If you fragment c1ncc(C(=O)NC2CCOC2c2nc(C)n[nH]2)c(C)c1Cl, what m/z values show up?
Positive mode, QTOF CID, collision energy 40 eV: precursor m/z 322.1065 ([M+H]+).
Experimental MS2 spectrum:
Abundant [>30%] | 126.011 154.006
Less abundant [5-30%] | 84.056 90.034 99.000 110.035 124.087 151.098 152.082
Low abundance [<5%] | 96.056 110.072 134.072 139.098 172.016
CCS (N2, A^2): 174.2
